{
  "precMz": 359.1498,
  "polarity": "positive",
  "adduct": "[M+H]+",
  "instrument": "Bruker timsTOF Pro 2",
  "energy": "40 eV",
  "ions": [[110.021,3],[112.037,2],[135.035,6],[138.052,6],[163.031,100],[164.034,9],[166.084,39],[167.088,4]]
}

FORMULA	C16H18F4N4O
SMILES	CN(C(=O)c1ccc2[nH]cnc2c1F)C1CCN(CC(F)(F)F)CC1
NAME	4-fluoro-N-methyl-N-[1-(2,2,2-trifluoroethyl)piperidin-4-yl]-1H-1,3-benzodiazole-5-carboxamide
